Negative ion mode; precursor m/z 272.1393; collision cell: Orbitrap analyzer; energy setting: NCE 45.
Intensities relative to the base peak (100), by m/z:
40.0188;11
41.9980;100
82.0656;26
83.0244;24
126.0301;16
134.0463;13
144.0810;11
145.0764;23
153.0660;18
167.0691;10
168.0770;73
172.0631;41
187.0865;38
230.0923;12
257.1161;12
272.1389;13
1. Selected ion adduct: [M-H]-
2. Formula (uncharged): C15H19N3O2
3. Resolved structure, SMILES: CC(Nc1cc(=O)n(C(C)C)c(=O)[nH]1)c1ccccc1
4. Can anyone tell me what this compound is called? Mavacamten
